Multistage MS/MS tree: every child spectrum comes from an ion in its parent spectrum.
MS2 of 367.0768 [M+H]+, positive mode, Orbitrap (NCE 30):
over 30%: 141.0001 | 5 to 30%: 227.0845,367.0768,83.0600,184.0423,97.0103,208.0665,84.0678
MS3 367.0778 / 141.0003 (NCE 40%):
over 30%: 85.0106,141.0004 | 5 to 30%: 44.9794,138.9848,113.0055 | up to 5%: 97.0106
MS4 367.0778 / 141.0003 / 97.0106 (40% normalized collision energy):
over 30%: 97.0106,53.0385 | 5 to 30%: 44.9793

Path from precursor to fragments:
C16H19N2O4S2+, minus C10H14N2O2S gives C6H5O2S+, minus CO2 gives C5H5S+
FORMULA	C16H18N2O4S2
SMILES	O=C(O)c1sccc1CN1CCN(S(=O)(=O)c2ccccc2)CC1
